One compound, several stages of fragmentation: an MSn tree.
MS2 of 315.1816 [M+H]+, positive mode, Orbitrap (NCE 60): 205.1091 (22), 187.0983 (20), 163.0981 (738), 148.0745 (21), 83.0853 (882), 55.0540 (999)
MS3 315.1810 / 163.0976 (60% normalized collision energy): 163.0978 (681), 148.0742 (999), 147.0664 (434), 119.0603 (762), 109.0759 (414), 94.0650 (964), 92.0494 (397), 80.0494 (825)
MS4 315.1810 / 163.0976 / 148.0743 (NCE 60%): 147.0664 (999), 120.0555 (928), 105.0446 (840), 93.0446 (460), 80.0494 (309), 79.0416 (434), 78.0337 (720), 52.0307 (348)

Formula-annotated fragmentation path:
C17H23N4O2+, minus C9H12O2 gives C8H11N4+, minus CH3 gives C7H8N4+
FORMULA: C17H22N4O2
SMILES: c1(-c2noc(C)n2)c(C)cc(C)nc1NC(=O)C1CCCCC1
NAME: N-[4,6-DIMETHYL-3-(5-METHYL-1,2,4-OXADIAZOL-3-YL)PYRIDIN-2-YL]CYCLOHEXANECARBOXAMIDE
